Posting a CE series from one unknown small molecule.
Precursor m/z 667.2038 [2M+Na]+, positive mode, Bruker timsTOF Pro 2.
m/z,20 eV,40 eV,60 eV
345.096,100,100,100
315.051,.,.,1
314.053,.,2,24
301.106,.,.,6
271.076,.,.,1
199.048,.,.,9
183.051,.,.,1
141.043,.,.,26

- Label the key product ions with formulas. 345.096 C17H14N4NaO3+, 314.053 C16H9N3NaO3+, 141.043 C7H6N2Na+
- Which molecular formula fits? C17H14N4O3
- Molecule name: N-[2-(methylcarbamoyl)phenyl]-4-oxo-4H-pyrido[1,2-a]pyrimidine-3-carboxamide
- In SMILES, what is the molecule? CNC(=O)c1ccccc1NC(=O)c1cnc2ccccn2c1=O
